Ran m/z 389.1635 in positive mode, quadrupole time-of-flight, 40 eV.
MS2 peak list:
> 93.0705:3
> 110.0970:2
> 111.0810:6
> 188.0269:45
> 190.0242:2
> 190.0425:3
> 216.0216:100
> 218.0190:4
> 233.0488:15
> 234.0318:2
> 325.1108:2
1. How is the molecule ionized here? [M+H]+
2. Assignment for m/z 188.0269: C11H7ClN+
3. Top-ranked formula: C21H25ClN2O3
4. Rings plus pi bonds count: 10
5. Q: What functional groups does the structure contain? amide, alcohol, benzene ring, pyridine, aryl chloride
6. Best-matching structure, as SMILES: CCOC1CC(O)(CNC(=O)c2cc(-c3ccccn3)ccc2Cl)C1(C)C
7. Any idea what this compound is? 2-chloro-N-[(3-ethoxy-1-hydroxy-2,2-dimethylcyclobutyl)methyl]-5-(pyridin-2-yl)benzamide
